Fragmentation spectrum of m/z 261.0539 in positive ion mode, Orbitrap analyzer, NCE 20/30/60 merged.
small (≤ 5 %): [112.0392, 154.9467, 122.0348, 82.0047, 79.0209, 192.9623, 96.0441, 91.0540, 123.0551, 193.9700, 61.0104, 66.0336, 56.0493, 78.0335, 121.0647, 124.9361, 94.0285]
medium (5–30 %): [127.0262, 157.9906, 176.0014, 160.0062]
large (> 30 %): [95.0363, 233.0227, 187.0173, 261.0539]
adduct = [M+H]+
candidate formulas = C9H12N2O5S (-0.3 ppm), C8H14ClFO6 (+1.3 ppm), C7H14FO7P (+1.9 ppm), C6H10F2N2O7 (+3.9 ppm), C6H13FN2O6S (-4.7 ppm); 21 CHNOPSFCl formulas within 5 ppm
formula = C9H12N2O5S
fragments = 233.0227 C7H9N2O5S+, 187.0173 C6H7N2O3S+, 160.0062 C5H6NO3S+, 157.9906 C5H4NO3S+, 95.0363 C5H5NO+
groups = carboxylic acid, sulfonamide, pyridine
smiles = OC(=O)CNS(=O)(=O)c1ccc(OCC)nc1
